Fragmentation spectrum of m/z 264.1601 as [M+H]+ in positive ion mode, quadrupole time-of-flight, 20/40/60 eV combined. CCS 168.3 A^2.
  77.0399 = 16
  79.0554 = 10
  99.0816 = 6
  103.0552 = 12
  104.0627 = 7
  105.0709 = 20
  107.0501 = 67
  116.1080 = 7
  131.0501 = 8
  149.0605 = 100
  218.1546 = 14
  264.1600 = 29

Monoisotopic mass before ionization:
263.1521
Which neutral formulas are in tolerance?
C8H21N7OS (0.0 ppm), C15H21NO3 (+2.6 ppm), C13H23F2NS (+3.4 ppm), C9H22N5O2P (+6.5 ppm), C8H18FN7O2 (+8.4 ppm); 8 CHNOPSFCl formulas within 10 ppm
Neutral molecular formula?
C15H21NO3
Q: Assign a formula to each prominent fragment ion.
149.0605 C9H9O2+, 107.0501 C7H7O+, 105.0709 C8H9+
Identify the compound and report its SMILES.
CC(C)(C)CC(=O)NCc1ccc(CC(=O)O)cc1
